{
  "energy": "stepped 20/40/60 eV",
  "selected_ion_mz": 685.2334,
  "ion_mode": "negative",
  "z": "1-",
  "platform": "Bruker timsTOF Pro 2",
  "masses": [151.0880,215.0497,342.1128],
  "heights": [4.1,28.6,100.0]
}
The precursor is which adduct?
[2M-H]-
What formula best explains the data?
C14H21N3O5S
Product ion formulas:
342.1128 C14H20N3O5S-; 215.0497 C8H11N2O3S-; 151.0880 C8H11N2O-
Inferred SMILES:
CC1CCC(C(=O)O)N1S(=O)(=O)c1cnn(C2CCOCC2)c1
